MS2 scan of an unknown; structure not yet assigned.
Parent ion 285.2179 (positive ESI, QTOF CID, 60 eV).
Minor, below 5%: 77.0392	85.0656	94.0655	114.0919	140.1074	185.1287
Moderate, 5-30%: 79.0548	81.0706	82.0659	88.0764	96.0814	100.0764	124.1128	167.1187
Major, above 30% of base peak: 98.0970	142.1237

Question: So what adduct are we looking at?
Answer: [M+H]+
Question: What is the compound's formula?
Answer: C15H28N2O3
Question: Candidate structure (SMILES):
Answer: COC1(CC(=O)NCC2CCN(CCO)CC2)CCC1
